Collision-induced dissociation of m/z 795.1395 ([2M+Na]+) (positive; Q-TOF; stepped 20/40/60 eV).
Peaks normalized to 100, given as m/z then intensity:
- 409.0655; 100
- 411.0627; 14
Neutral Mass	386.0759
Formula	C19H18N2O3S2
